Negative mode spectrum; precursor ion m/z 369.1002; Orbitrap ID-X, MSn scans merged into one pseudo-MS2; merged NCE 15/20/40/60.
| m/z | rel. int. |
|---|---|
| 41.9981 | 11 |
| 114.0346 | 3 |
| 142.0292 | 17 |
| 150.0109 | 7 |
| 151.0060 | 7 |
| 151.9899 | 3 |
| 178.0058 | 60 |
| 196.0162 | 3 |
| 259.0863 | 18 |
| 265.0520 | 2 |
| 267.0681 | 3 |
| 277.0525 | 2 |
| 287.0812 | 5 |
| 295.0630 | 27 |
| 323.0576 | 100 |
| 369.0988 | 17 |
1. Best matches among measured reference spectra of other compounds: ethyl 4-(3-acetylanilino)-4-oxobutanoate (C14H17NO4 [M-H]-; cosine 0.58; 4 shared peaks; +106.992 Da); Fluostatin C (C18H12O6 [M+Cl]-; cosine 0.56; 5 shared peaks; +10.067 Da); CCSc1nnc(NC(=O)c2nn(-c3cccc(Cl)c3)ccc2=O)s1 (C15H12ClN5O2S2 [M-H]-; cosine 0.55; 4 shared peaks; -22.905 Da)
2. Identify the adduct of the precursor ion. [M-H]-
3. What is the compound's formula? C20H19ClN2O3
4. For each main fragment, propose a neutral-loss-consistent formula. 323.0576 C18H12ClN2O2-; 295.0630 C17H12ClN2O-; 178.0058 C9H5ClNO-; 142.0292 C9H4NO-; 41.9981 CNO-
5. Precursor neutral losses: C2H6O (ethanol) to 323.0576
6. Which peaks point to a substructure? 41.9981 = cyanate
7. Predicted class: Quinolones and derivatives
8. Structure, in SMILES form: CCOC(=O)c1c(NCc2ccc(C)cc2)c2ccc(Cl)cc2[nH]c1=O
9. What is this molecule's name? ETHYL 7-CHLORO-4-{[(4-METHYLPHENYL)METHYL]AMINO}-2-OXO-1,2-DIHYDROQUINOLINE-3-CARBOXYLATE
